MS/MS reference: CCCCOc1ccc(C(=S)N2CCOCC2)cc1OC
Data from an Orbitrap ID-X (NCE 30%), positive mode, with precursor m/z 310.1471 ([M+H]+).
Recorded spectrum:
310.1476 454 C16H24NO3S+
254.0845 22 C12H16NO3S+
223.0789 966 C12H15O2S+
202.0864 27
167.0161 999 C8H7O2S+
130.0320 398 C5H8NOS+
86.0058 76 C3H4NS+
